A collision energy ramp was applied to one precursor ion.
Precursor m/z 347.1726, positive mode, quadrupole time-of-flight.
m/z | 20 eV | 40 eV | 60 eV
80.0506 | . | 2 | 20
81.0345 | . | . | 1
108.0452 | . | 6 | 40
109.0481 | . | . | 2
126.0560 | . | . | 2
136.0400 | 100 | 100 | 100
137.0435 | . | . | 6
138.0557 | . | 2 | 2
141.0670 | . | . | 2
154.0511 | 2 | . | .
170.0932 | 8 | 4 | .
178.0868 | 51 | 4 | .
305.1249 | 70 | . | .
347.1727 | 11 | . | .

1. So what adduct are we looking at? [M+H]+
2. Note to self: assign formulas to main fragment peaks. 305.1249 C14H17N4O4+; 178.0868 C10H12NO2+; 136.0400 C7H6NO2+; 108.0452 C6H6NO+; 80.0506 C5H6N+
3. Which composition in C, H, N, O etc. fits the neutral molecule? C17H22N4O4
4. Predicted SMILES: CCCOc1nc(C)ccc1C(=O)N1CCCC2(C1)NC(=O)NC2=O
